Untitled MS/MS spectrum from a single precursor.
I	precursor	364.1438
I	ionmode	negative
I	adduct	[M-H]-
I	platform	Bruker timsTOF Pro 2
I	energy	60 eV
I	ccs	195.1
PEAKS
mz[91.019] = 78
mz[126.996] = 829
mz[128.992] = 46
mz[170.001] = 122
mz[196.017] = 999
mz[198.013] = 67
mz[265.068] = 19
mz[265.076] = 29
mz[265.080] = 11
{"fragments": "196.017 C9H7ClNO2-; 170.001 C7H5ClNO2-; 126.996 C6H4ClO-", "formula": "C18H24ClN3O3", "smiles": "O=C(NC1CCN(CC(=O)N2CCCC2)CC1)c1cc(Cl)ccc1O"}
